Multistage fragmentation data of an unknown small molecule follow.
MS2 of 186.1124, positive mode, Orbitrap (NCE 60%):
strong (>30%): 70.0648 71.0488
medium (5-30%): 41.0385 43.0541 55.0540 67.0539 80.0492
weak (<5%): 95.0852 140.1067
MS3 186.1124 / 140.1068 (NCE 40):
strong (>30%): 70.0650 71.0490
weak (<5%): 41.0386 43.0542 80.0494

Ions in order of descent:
C9H16NO3+, minus CH2O2 gives C8H14NO+
What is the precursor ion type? [M+H]+
Formula: C9H15NO3
Name: 3-(Oxolan-2-yl)pyrrolidine-2-carboxylic acid
SMILES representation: O=C(O)C1NCCC1C1CCCO1
